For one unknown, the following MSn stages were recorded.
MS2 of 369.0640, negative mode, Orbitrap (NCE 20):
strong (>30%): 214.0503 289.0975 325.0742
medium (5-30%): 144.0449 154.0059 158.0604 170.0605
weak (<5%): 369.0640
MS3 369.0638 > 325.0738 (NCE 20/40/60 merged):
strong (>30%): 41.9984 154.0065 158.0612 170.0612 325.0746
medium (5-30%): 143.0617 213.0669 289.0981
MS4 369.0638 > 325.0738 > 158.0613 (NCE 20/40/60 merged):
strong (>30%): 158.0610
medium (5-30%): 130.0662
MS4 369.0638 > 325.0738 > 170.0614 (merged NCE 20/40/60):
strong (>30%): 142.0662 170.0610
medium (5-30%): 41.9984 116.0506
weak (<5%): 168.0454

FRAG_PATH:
C19H14ClN2O4- -(CO2)-> C18H14ClN2O2- -(C8H6ClNO)-> C10H8NO-
C19H14ClN2O4- -(CO2)-> C18H14ClN2O2- -(C7H6ClNO)-> C11H8NO-
Which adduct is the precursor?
[M-H]-
Best-fit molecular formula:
C19H15ClN2O4
Candidate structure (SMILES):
O=C(NC(Cc1cc(=O)[nH]c2ccccc12)C(=O)O)c1ccccc1Cl
